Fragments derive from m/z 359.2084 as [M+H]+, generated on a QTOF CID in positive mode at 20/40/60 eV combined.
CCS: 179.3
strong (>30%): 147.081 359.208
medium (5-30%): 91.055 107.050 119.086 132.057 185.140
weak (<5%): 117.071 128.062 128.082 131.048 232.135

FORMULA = C19H26N4O3
SMILES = CN(C)Cc1nc(C(C)(C)NC(=O)C2CCCc3c(O)cccc32)no1
